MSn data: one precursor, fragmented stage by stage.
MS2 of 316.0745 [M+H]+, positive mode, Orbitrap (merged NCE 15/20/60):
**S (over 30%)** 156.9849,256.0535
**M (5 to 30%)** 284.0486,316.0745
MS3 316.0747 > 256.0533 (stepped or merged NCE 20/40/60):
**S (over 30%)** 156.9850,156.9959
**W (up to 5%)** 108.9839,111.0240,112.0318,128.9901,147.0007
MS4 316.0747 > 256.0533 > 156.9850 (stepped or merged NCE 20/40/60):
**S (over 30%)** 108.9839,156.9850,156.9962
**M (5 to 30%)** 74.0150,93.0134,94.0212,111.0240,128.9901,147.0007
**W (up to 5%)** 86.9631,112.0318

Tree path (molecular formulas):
C14H16ClFNO4+ -(C2H4O2)-> C12H12ClFNO2+ -(C5H9NO)-> C7H3ClFO+
Question: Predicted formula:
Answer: C14H15ClFNO4
Question: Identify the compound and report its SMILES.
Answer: COC(=O)C1CC(OC)CN1C(=O)c1ccc(F)cc1Cl
